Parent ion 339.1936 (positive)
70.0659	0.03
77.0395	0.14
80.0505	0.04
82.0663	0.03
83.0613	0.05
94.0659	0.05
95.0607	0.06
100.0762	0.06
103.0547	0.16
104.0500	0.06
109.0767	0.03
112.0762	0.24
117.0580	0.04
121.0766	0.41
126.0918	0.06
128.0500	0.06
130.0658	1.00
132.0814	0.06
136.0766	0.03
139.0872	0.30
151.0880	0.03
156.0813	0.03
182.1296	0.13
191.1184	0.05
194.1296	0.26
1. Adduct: [M+H]+
2. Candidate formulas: C20H25F3O (+1.7 ppm), C18H22N6O (+2.4 ppm), C16H32FO2PS (+5.5 ppm); 35 CHNOPSFCl formulas within 10 ppm
3. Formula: C18H22N6O
4. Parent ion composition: C18H23N6O+
5. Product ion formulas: 194.1296 C10H16N3O+; 139.0872 C7H11N2O+; 121.0766 C7H9N2+
6. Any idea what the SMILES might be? C1C(Cn2cc(C)cn2)OCCN1Cc1cn(-c2ccccc2)nn1
7. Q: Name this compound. 2-[(4-methyl-1H-pyrazol-1-yl)methyl]-4-[(1-phenyl-1H-1,2,3-triazol-4-yl)methyl]morpholine
8. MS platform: Bruker timsTOF Pro 2
9. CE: 40 eV
10. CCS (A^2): 182.5
